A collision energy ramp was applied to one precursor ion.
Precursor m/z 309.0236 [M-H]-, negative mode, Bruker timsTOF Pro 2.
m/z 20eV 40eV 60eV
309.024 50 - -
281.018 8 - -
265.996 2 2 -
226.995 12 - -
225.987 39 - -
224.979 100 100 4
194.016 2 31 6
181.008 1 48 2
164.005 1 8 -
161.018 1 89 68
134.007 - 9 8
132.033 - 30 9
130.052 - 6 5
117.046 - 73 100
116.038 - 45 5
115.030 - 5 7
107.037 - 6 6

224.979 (C8H5N2O2S2-) dominates at low energy and 117.046 (C7H5N2-) at high energy.
FRAGMENTS: 226.995 C8H7N2O2S2-; 224.979 C8H5N2O2S2-; 181.008 C7H5N2O2S-; 161.018 C8H5N2S-; 117.046 C7H5N2-; 116.038 C7H4N2-
FORMULA: C10H10N6O2S2
SMILES: Cn1nnnc1SCC1=Nc2ccccc2S(=O)(=O)N1
NAME: 3-{[(1-methyl-1H-1,2,3,4-tetrazol-5-yl)sulfanyl]methyl}-2H-1lambda6,2,4-benzothiadiazine-1,1-dione
